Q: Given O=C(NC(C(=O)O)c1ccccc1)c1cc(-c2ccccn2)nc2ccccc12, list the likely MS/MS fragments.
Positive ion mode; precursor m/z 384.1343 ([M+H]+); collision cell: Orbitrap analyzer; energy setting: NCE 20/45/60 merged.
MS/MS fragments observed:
91.054:38[C7H7+] 205.076:100[C14H9N2+] 206.084:29[C14H10N2+] 207.092:23[C14H11N2+] 233.071:33[C15H9N2O+] 235.087:4[C15H11N2O+] 238.074:3 250.097:23[C15H12N3O+] 251.081:7 338.129:15[C22H16N3O+] 340.144:8[C22H18N3O+] 384.134:68[C23H18N3O3+]
